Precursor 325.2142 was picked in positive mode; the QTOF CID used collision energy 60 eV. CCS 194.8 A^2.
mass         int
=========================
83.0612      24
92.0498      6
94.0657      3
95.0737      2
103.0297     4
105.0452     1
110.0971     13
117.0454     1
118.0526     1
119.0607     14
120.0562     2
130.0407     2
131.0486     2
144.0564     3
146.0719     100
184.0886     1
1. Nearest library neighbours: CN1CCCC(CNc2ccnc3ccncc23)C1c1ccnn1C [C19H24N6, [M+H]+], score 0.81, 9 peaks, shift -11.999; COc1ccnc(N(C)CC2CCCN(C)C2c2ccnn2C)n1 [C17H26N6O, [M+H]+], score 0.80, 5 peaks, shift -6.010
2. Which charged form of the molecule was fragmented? [M+H]+
3. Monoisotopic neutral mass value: 324.2062
4. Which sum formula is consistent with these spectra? C18H24N6
5. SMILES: CN1CCCC(CN(C)c2ccnc(C#N)c2)C1c1cncn1C
